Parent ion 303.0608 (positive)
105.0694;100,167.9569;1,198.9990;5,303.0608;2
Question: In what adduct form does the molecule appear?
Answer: [M+H]+
Question: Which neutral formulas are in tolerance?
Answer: C10H6F4N6O (-1.3 ppm), C20H8F2O (-2.6 ppm), C15H14N2OS2 (-4.1 ppm); 30 CHNOPSFCl formulas within 5 ppm
Question: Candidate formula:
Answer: C15H14N2OS2
Question: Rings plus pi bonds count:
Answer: 10
Question: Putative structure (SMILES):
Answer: Cn1c(SCCc2ccccc2)nc2ccsc2c1=O
Question: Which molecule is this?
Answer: 3-methyl-2-[(2-phenylethyl)sulfanyl]-3H,4H-thieno[3,2-d]pyrimidin-4-one
Question: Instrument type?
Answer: Orbitrap ID-X
Question: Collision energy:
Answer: NCE 30
